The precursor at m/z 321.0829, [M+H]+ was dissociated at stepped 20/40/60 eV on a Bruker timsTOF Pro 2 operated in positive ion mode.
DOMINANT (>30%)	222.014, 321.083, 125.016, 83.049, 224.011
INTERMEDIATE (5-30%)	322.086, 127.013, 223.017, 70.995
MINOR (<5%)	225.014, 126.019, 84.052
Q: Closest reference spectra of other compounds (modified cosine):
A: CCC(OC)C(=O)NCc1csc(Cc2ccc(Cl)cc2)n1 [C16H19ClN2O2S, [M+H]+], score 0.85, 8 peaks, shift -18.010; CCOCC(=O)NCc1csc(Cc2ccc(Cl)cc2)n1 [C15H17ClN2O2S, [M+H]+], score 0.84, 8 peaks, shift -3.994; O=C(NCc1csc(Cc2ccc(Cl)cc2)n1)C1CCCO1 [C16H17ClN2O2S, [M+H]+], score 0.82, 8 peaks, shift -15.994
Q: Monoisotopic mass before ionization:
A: 320.0750
Q: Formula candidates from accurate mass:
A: C12H18FN2O3PS (-1.1 ppm), C16H17ClN2OS (+1.9 ppm), C11H17N2O7P (-5.4 ppm); 80 CHNOPSFCl formulas within 10 ppm
Q: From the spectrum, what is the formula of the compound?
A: C16H17ClN2OS
Q: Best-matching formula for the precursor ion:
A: C16H18ClN2OS+
Q: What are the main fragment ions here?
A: 222.014 C11H9ClNS+; 125.016 C7H6Cl+; 83.049 C5H7O+
Q: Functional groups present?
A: amide; benzene ring; thiazole; aryl chloride
Q: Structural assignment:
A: CC1(C(=O)NCc2csc(Cc3ccc(Cl)cc3)n2)CC1
Q: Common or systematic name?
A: N-({2-[(4-chlorophenyl)methyl]-1,3-thiazol-4-yl}methyl)-1-methylcyclopropane-1-carboxamide
